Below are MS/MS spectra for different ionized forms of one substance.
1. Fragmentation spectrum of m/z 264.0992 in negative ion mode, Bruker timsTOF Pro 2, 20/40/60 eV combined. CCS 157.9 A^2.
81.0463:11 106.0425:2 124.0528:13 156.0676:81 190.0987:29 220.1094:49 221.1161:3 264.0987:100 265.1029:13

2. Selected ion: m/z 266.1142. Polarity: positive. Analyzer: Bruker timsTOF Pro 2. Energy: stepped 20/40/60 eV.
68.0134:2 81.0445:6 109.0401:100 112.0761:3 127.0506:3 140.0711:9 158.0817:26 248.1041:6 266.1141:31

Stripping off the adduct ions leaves 265.1065 from 264.0992 as [M-H]-; 265.1069 from 266.1142 as [M+H]+.
Molecular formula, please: C12H15N3O4
For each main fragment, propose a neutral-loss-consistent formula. from the [M-H]- precursor, 220.1094 C11H14N3O2-, 190.0987 C10H12N3O-, 156.0676 C7H10NO3-, 124.0528 C5H6N3O-, 81.0463 C4H5N2-
Propose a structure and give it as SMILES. Cc1[nH]cnc1C(=O)N1CC2COCC2(C(=O)O)C1
